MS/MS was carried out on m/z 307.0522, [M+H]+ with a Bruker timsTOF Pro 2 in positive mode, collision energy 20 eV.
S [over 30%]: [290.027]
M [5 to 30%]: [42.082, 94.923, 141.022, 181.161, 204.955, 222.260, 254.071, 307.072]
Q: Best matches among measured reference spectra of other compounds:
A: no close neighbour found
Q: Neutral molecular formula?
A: C11H15ClN2O4S
Q: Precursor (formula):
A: C11H16ClN2O4S+
Q: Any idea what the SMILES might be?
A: COC(=O)c1ccc(S(=O)(=O)NCCCN)cc1Cl
